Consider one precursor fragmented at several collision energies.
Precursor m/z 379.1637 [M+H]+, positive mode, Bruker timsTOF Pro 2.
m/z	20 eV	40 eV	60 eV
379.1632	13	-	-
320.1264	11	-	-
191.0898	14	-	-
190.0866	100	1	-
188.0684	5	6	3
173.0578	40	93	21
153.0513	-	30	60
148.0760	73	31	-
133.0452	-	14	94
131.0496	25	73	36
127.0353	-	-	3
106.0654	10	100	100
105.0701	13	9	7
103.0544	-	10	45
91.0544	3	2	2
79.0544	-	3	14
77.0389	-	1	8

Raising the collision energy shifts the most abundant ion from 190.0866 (C11H12NO2+) to 106.0654 (C7H8N+).
{"fragments": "320.1264 C18H17F3NO+; 190.0866 C11H12NO2+; 173.0578 C9H8F3+; 153.0513 C9H7F2+; 148.0760 C9H10NO+; 133.0452 C9H6F+; 131.0496 C9H7O+; 106.0654 C7H8N+", "formula": "C20H21F3N2O2", "smiles": "CC(=O)NC(CC(=O)NC(C)c1cccc(C(F)(F)F)c1)c1ccccc1"}
